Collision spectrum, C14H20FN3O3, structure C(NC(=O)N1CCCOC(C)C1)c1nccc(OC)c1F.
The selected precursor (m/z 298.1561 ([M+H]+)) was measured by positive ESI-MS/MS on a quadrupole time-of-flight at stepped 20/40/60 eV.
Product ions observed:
Tall (over 30%): 140.0510 [C7H7FNO+] / 183.0569 [C8H8FN2O2+]. Medium (5 to 30%): 116.1073 [C6H14NO+]. Short (up to 5%): 78.0343 [C5H4N+] / 83.0297 / 106.0291 [C6H4NO+] / 110.0404 [C6H5FN+] / 158.0617 / 298.1566 [C14H21FN3O3+].
Collision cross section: 169.0
